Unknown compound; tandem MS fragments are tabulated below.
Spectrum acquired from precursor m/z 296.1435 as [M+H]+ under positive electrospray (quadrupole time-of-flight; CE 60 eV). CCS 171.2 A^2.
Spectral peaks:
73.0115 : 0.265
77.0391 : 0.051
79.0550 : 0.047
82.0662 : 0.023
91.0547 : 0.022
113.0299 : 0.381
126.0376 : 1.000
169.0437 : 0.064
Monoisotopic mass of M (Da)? 295.1354
Best-matching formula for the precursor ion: C14H22N3O2S+
What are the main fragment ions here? 169.0437 C7H9N2OS+; 126.0376 C6H8NS+; 113.0299 C5H7NS+
Which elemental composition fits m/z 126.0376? C6H8NS+
Name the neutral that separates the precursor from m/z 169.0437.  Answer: C7H13NO
Which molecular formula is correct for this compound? C14H21N3O2S
Compute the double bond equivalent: 6
Structural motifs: urea; piperidine; thiazole
Name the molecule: N-[2-(4-methyl-1,3-thiazol-2-yl)ethyl]-1-oxa-7-azaspiro[3.5]nonane-7-carboxamide
Suggested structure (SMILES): Cc1csc(CCNC(=O)N2CCC3(CCO3)CC2)n1
